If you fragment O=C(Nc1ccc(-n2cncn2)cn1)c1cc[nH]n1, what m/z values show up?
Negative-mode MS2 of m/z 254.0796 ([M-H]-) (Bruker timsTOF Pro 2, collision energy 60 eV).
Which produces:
tall, > 30 %: 91.0297 [C5H3N2-]	118.0410 | medium, 5–30 %: 67.0300 [C3H3N2-] | short, ≤ 5 %: 160.0636 [C7H6N5-]	116.0248	105.0333	159.0318	115.0302
